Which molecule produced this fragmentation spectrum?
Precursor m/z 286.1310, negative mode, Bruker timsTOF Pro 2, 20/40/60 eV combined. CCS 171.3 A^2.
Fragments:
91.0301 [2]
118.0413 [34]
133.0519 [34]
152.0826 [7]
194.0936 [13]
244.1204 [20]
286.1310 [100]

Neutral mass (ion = [M-H]-): 286.1310 + 1.0073 = 287.1383 Da.
Mass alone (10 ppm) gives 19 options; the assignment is C14H17N5O2, error +0.2 ppm, RDBE 9.
Annotated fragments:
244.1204 C12H14N5O-, loss of ketene (C2H2O)
133.0519 C6H5N4-, loss of C8H11NO2
118.0413 C6H4N3-, loss of C8H12N2O2
Suggested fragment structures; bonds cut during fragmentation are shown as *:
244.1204 *N1CCC(C(=O)Nc2nnc3ccccn23)CC1
133.0519 *Nc1nnc2ccccn12
118.0413 *c1nnc2ccccn12
So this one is 1-acetyl-N-{[1,2,4]triazolo[4,3-a]pyridin-3-yl}piperidine-4-carboxamide, C14H17N5O2, with SMILES CC(=O)N1CCC(C(=O)Nc2nnc3ccccn23)CC1.
